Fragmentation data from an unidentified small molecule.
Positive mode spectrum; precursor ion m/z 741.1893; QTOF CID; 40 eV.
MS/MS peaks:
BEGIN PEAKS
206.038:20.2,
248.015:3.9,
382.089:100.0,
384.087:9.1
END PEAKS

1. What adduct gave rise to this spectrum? [2M+Na]+
2. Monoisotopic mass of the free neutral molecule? 359.0991
3. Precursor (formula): C38H36F2N2NaO6S2+
4. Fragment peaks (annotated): 248.015 C10H8FNNaO2S+
5. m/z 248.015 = C10H8FNNaO2S+
6. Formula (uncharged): C19H18FNO3S
7. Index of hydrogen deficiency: 11
8. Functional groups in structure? benzene ring; aryl fluoride
9. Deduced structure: Cc1ccccc1OCCS(=O)Cc1coc(-c2ccc(F)cc2)n1
